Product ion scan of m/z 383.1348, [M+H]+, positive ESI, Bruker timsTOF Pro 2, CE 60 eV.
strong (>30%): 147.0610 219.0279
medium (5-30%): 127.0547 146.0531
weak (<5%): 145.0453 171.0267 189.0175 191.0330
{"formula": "C20H19FN4OS", "smiles": "Cc1cc(C(=O)N2CCN(c3cnccn3)CC2)sc1-c1ccc(F)cc1"}
